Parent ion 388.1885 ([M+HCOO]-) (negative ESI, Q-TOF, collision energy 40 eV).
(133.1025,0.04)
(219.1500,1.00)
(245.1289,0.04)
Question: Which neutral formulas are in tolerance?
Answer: C12H31ClN5O2P (-0.3 ppm), C16H26FN3O4 (-1.3 ppm), C19H25N3O3 (+2.1 ppm), C16H29ClF3NO (+3.8 ppm), C12H22FN9O2 (+6.6 ppm); 40 CHNOPSFCl formulas within 10 ppm
Question: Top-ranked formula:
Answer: C19H25N3O3
Question: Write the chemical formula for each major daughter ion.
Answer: 245.1289 C14H17N2O2-, 219.1500 C13H19N2O-, 133.1025 C10H13-
Question: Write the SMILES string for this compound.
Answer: Cc1cccc(C(C)(C)CNC(=O)CNC(=O)NCc2ccco2)c1
